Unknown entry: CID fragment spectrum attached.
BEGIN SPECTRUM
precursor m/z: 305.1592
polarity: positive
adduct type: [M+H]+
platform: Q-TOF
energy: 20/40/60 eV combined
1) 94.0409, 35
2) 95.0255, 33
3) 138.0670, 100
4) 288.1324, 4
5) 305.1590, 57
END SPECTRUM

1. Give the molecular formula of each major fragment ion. 288.1324 C13H17F3N3O+; 138.0670 C6H8N3O+; 95.0255 C4H3N2O+
2. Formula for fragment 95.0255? C4H3N2O+
3. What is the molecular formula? C13H19F3N4O
4. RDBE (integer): 5
5. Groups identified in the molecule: amide; secondary amine; pyrazole; trifluoromethyl
6. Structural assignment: O=C(NCCNC1CCCC(C(F)(F)F)C1)c1ccn[nH]1
